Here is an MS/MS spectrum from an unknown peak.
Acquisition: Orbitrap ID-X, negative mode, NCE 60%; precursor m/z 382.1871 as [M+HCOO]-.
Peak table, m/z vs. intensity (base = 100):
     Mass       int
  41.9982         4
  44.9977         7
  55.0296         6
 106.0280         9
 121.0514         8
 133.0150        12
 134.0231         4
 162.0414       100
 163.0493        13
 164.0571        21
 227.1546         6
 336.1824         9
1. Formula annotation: C19H23N5O
2. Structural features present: aniline nitrogen; benzene ring; pyrazole; pyrimidine
3. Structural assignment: Cc1ccc(C2(CNc3nc4[nH]ncc4c(=O)[nH]3)CCCC2)c(C)c1
